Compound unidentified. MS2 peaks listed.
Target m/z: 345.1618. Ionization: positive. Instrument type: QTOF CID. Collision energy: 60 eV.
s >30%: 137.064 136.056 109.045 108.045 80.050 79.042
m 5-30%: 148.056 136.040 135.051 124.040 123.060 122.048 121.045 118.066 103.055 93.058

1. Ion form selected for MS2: [M+H]+
2. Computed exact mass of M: 344.1536
3. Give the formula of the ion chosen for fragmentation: C19H22FN2O3+
4. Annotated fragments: 137.064 C8H8FN+, 136.056 C8H7FN+, 109.045 C7H6F+, 108.045 C6H6NO+, 80.050 C5H6N+
5. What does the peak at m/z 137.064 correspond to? C8H8FN+
6. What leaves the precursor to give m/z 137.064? C11H14NO3
7. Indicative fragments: 109.045 = fluorobenzyl
8. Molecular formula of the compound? C19H21FN2O3
9. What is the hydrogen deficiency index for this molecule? 10
10. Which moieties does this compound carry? carboxylic acid, tertiary amine, benzene ring, pyridine, morpholine, aryl fluoride
11. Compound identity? 2-{[2-(3-fluorophenyl)-5,5-dimethylmorpholin-4-yl]methyl}pyridine-3-carboxylic acid
12. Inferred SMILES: c1(CN2CC(c3cccc(F)c3)OCC2(C)C)ncccc1C(=O)O
